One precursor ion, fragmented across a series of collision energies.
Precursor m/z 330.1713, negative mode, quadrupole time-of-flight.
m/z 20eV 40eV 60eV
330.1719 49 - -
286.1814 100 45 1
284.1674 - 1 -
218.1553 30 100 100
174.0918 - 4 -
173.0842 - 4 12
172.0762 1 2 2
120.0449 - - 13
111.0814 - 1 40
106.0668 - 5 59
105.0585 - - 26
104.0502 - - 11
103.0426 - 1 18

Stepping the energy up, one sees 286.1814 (C18H24NO2-) lose its lead to 218.1553 (C14H20NO-).
1. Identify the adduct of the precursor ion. [M-H]-
2. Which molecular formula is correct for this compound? C19H25NO4
3. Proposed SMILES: CC1CCCC(OCc2cccc(NC(=O)C3(C(=O)O)CC3)c2)C1
